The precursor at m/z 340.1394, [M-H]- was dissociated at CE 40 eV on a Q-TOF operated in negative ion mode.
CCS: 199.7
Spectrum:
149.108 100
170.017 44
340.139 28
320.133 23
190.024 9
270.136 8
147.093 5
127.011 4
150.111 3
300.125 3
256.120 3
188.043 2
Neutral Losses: FH (hydrogen fluoride) to 320.133
Formula: C15H18F3N5O
Smiles: C(=O)(Nc1ccn(CC(F)(F)F)n1)c1cc(C2CCCCC2)n[nH]1
